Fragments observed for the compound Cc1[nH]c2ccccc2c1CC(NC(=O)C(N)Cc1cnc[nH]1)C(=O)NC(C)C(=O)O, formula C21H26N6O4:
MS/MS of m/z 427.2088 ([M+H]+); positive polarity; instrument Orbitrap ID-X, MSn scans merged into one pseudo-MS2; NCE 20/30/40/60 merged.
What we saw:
56.0495 : 36% = C3H6N+
83.0603 : 39% = C4H7N2+
110.0712 : 100% = C5H8N3+
129.0698 : 34% = C10H9+
130.0651 : 37% = C9H8N+
143.0729 : 51% = C10H9N+
144.0807 : 38% = C10H10N+
158.0964 : 94% = C11H12N+
